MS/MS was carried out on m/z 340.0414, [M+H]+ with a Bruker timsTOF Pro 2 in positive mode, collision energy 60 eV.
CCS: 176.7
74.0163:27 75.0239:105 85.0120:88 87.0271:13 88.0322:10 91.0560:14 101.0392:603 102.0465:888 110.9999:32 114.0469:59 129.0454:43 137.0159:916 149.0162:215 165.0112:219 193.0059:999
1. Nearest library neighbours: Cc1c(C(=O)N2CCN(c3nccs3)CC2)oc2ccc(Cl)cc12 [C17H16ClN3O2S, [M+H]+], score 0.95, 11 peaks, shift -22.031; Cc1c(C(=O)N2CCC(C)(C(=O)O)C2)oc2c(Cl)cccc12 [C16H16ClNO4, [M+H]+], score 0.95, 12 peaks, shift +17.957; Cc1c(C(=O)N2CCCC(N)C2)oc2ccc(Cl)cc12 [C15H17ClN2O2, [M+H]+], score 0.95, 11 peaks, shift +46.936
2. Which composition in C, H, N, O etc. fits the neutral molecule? C15H14ClNO4S
3. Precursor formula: C15H15ClNO4S+
4. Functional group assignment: carboxylic acid; amide; thioether; benzene ring; furan; aryl chloride
5. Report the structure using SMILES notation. Cc1c(C(=O)NC2(C(=O)O)CCSC2)oc2ccc(Cl)cc12
6. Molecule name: 3-(5-chloro-3-methyl-1-benzofuran-2-amido)thiolane-3-carboxylic acid
